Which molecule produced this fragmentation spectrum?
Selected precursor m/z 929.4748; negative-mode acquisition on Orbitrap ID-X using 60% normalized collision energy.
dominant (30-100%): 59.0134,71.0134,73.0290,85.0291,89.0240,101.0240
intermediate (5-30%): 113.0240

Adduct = [M+HCOO]-
Neutral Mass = 884.4770
Fragments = 101.0240 C4H5O3-, 89.0240 C3H5O3-, 85.0291 C4H5O2-, 71.0134 C3H3O2-, 59.0134 C2H3O2-
Formula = C45H72O17
Rdbe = 10
Class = Steroids and steroid derivatives / Steroidal glycosides
Smiles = CC1CCC2(OC1)OC1CC3C4CC=C5CC(OC6OC(CO)C(OC7OC(C)C(O)C(O)C7O)C(O)C6OC6OC(C)C(O)C(O)C6O)CCC5(C)C4CCC3(C)C1(O)C2C
Name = Pennogenin 3-O-beta-chacotrioside
